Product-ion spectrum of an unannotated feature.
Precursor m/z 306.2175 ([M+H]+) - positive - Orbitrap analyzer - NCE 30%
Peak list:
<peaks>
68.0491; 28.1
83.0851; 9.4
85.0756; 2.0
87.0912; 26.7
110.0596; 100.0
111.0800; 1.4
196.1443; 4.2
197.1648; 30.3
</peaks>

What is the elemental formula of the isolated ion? C17H28N3O2+. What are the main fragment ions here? 197.1648 C11H21N2O+, 196.1443 C10H18N3O+, 110.0596 C6H8NO+, 87.0912 C4H11N2+, 83.0851 C6H11+, 68.0491 C4H6N+. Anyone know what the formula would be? C17H27N3O2. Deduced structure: Cc1noc(C)c1CN1CCN(C(=O)C2CCCCC2)CC1.
